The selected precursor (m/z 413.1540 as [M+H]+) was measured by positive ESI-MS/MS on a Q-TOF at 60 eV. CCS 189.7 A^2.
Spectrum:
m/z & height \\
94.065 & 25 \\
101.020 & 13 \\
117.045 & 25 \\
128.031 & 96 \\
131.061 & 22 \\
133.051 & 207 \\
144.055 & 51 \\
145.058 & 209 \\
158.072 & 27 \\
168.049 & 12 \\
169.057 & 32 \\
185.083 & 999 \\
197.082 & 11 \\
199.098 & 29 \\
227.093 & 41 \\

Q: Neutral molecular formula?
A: C20H18F2N6O2
Q: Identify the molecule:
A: 3-{3-cyano-5,7-dimethylpyrazolo[1,5-a]pyrimidin-6-yl}-N-(2-acetamido-4,5-difluorophenyl)propanamide
Q: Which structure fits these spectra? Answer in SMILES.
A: CC(=O)Nc1cc(F)c(F)cc1NC(=O)CCc1c(C)nc2c(C#N)cnn2c1C
